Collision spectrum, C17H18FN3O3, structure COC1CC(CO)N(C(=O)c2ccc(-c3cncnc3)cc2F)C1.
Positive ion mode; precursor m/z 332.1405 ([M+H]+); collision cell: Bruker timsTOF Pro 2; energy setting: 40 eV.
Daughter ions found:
* 201.0467|1000
* 146.0407|79
* 82.0653|34
* 173.0518|24
* 114.0912|21
